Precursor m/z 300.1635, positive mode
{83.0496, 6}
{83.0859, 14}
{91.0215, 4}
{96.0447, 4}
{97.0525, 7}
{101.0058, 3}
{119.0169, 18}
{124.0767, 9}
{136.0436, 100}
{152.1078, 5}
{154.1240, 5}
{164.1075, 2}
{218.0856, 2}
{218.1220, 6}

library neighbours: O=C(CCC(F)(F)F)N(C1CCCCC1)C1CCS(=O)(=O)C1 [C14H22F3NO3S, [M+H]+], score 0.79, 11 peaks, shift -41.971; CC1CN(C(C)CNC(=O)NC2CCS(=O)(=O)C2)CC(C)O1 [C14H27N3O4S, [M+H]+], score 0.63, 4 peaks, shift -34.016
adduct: [M+H]+
formula: C15H25NO3S
fragments: 218.1220 C10H20NO2S+, 152.1078 C9H14NO+, 136.0436 C4H10NO2S+, 124.0767 C7H10NO+, 119.0169 C4H7O2S+, 97.0525 C5H7NO+, 83.0859 C6H11+, 83.0496 C5H7O+
smiles: C=CCCC(=O)N(C1CCCCC1)C1CCS(=O)(=O)C1
name: N-cyclohexyl-N-(1,1-dioxo-1lambda6-thiolan-3-yl)pent-4-enamide
instrument: Bruker timsTOF Pro 2
collision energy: 40 eV
ccs: 167.7
